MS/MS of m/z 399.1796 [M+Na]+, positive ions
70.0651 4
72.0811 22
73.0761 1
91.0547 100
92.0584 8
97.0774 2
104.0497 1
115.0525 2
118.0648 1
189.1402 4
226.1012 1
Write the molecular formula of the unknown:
C22H24N4O2
Suggested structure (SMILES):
Cc1ccccc1-c1nc(CN(C)C2CCN(Cc3ccccc3)C2=O)no1
What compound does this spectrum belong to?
1-benzyl-3-[methyl({[5-(2-methylphenyl)-1,2,4-oxadiazol-3-yl]methyl})amino]pyrrolidin-2-one
Instrument:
Bruker timsTOF Pro 2
Energy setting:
60 eV
Collision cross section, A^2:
203.3
